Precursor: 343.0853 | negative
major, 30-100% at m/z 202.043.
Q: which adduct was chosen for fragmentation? [M-H]-. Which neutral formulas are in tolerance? C18H17ClN2O3 (-0.6 ppm), C15H21Cl2F3O (+1.2 ppm), C10H17F5O7 (+9.1 ppm); 93 CHNOPSFCl formulas within 10 ppm. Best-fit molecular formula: C18H17ClN2O3. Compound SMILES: O=C(O)C1CCN(C(=O)c2cc(C3CC3)nc3ccc(Cl)cc23)C1. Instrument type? Bruker timsTOF Pro 2. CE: 40 eV. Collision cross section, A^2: 195.4.
